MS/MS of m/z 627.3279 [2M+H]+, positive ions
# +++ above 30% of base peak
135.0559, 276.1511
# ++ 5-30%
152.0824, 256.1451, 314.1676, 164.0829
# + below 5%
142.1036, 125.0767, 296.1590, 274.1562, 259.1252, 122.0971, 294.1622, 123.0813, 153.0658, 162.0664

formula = C15H21F2N3O2
fragments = 314.1676 C15H22F2N3O2+, 276.1511 C15H19FN3O+, 152.0824 C7H10N3O+
smiles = C1CCC(O)(C(F)(F)CNC(=O)c2n[nH]c3c2CCC3)CC1
instrument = Bruker timsTOF Pro 2
collision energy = 60 eV
ccs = 263.6
